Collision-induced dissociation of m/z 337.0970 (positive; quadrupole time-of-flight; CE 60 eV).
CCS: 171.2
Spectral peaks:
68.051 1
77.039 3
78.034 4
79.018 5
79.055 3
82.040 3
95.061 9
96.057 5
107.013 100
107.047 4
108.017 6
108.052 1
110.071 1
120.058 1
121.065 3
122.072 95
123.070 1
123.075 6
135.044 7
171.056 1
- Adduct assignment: [M+H]+
- What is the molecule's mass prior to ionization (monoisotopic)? 336.0892
- Ion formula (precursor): C14H17N4O4S+
- Major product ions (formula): 122.072 C6H8N3+, 107.013 C6H3O2+, 95.061 C5H7N2+
- Annotation, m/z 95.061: C5H7N2+
- what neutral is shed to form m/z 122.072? C8H9NO4S
- Do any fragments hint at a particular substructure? 77.039 = phenyl
- What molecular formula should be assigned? C14H16N4O4S
- Rings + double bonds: 9
- What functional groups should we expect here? sulfonamide, benzene ring
- Structure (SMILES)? O=S(=O)(NC1CCCn2ncnc21)c1cccc2c1OCCO2
